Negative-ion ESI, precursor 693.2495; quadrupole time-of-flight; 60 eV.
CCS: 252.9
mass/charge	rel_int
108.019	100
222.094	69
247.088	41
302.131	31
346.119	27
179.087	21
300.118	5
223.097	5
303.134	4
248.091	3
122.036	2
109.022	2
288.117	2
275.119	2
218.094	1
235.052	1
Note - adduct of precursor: [2M-H]-. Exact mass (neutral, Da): 347.1281. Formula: C17H18FN3O4. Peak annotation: 302.131 C16H17FN3O2-; 222.094 C12H13FNO2-; 108.019 C4H2N3O-. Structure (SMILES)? O=C(O)Cn1ccc(NC(=O)C2(c3ccc(F)cc3)CCOCC2)n1. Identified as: 2-{3-[4-(4-fluorophenyl)oxane-4-amido]-1H-pyrazol-1-yl}acetic acid.
